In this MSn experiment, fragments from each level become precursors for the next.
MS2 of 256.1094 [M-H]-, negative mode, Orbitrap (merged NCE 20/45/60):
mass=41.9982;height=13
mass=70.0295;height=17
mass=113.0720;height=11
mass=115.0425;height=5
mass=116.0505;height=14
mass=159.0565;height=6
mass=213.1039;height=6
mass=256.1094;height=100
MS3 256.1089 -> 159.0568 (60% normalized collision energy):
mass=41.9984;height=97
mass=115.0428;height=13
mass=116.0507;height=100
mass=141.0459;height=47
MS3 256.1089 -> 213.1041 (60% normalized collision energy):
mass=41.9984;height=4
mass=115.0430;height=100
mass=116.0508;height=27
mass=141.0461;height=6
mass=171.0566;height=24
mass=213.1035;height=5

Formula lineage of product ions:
C14H14N3O2- -(C5H7NO)-> C9H7N2O-
C14H14N3O2- -(CHNO)-> C13H13N2O-
1. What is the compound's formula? C14H15N3O2
2. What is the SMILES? [nH]1ccc2cc(C(=O)N3CCC(C(N)=O)C3)ccc12
